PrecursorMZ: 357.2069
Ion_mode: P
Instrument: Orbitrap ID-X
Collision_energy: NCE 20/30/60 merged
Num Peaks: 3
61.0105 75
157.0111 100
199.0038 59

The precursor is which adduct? [M+H-H2O]+. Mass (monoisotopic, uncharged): 374.2093. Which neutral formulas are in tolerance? C23H26N4O (-1.3 ppm), C22H30O5 (+2.3 ppm), C20H35FOS2 (-3.1 ppm); 25 CHNOPSFCl formulas within 5 ppm. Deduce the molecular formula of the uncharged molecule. C22H30O5. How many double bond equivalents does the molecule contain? 8. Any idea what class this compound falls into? Hydroxysteroids. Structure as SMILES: CC1CC2C(C(O)CC3(C)C2CCC3(O)C(=O)CO)C2(C)C=CC(=O)C=C12. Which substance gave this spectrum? methylprednisolone.
